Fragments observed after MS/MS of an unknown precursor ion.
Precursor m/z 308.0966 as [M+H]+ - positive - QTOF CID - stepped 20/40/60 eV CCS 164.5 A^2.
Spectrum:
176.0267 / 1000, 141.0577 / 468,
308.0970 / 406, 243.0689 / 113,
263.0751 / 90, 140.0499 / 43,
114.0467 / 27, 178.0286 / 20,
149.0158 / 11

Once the [M+H]+ adduct is accounted for, M = 308.0966 - 1.0073 = 307.0893 Da.
Accurate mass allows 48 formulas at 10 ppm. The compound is C15H15ClFN3O (+1.8 ppm, 9 rings plus double bonds).
Sub-formulas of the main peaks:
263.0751 C14H13ClFN2+, loss of formamide (or NH3 + CO) (CH3NO)
243.0689 C14H12ClN2+, loss of CH4FNO
176.0267 C10H7ClN+, loss of C5H9FN2O
140.0499 C10H6N+, loss of C5H10ClFN2O
Answer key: (2S,4R)-1-[(6-chloroquinolin-8-yl)methyl]-4-fluoropyrrolidine-2-carboxamide (C15H15ClFN3O); SMILES NC(=O)C1CC(F)CN1Cc1cc(Cl)cc2cccnc12
